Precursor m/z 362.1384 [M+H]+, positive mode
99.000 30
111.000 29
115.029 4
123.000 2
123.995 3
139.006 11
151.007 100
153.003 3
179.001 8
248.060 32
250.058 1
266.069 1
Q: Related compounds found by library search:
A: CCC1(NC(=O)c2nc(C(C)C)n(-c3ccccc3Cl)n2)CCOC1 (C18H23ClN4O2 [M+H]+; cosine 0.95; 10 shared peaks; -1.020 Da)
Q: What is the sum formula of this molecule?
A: C17H20ClN5O2
Q: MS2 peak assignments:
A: 248.060 C12H11ClN3O+, 111.000 C6H4Cl+
Q: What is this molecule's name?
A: (2R)-1-[1-(2-chlorophenyl)-5-(propan-2-yl)-1H-1,2,4-triazole-3-carbonyl]pyrrolidine-2-carboxamide
Q: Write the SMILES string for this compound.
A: CC(C)c1nc(C(=O)N2CCCC2C(N)=O)nn1-c1ccccc1Cl
Q: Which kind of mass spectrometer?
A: Bruker timsTOF Pro 2
Q: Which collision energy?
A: 60 eV
Q: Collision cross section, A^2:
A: 183.5
